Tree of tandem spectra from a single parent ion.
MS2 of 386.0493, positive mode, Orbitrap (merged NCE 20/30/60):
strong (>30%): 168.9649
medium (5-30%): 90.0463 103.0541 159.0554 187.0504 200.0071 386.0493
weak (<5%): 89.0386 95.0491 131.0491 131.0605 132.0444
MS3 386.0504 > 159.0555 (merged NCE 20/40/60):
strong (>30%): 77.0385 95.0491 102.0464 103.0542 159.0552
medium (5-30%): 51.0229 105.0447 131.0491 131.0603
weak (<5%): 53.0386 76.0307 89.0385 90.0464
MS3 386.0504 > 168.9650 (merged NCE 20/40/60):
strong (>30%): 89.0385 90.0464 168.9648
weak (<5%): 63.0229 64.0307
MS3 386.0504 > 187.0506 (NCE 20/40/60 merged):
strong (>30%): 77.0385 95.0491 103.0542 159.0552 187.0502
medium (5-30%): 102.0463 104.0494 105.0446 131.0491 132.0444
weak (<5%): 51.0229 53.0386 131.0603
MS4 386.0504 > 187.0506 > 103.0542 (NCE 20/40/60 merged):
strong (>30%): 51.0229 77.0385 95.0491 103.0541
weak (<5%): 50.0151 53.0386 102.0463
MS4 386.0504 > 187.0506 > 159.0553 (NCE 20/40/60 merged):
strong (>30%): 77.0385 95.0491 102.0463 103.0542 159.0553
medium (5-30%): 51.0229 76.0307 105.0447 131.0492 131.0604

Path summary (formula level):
C18H17BrN3O2+ -(C9H10BrNO)-> C9H7N2O+
C18H17BrN3O2+ -(C11H11N3O2)-> C7H6Br+
C18H17BrN3O2+ -(C8H10BrN)-> C10H7N2O2+ -(C2N2O2)-> C8H7+
C18H17BrN3O2+ -(C8H10BrN)-> C10H7N2O2+ -(CO)-> C9H7N2O+
Adduct: [M+H]+
Formula: C18H16BrN3O2
Smiles: CN(Cc1ccccc1Br)C(=O)Cc1n[nH]c(=O)c2ccccc12
